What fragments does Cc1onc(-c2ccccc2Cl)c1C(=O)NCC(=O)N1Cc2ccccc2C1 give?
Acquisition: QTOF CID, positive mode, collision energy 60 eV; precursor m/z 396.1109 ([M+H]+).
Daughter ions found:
91.0551 | 4%; 93.0707 | 7%; 111.0005 | 9%; 120.0817 | 25%; 123.0005 | 10%; 150.0110 | 47%; 178.0058 | 100%
